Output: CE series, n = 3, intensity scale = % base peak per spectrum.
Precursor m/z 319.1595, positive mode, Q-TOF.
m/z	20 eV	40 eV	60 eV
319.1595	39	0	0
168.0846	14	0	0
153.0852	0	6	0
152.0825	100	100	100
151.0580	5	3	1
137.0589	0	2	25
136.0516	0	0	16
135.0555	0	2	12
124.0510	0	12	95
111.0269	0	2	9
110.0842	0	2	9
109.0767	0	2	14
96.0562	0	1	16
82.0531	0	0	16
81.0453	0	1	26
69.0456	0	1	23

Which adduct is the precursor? [M+H]+. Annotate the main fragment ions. 168.0846 C9H14NS+; 152.0825 C7H10N3O+; 137.0589 C6H7N3O+; 136.0516 C6H6N3O+; 135.0555 C7H7N2O+; 124.0510 C5H6N3O+; 109.0767 C6H9N2+; 96.0562 C4H6N3+. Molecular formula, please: C16H22N4OS. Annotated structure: CCc1nn(C)cc1NC(=O)N1CCc2sccc2C1CC.
